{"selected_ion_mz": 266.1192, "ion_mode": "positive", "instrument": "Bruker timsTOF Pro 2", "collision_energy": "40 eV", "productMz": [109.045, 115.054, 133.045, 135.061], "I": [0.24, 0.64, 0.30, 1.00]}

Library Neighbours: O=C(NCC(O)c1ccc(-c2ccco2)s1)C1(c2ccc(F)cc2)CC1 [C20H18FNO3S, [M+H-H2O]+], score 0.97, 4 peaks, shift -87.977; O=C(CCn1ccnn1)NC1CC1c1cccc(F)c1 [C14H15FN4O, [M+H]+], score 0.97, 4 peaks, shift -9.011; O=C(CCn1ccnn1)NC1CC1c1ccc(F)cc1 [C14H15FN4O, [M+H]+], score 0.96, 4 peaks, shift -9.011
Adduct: [M+H]+
Neutral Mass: 265.1114
Formula: C14H16FNO3
Diagnostic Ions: 109.045 = fluorobenzyl
Smiles: O=C(O)CCCNC(=O)C1(c2ccccc2F)CC1
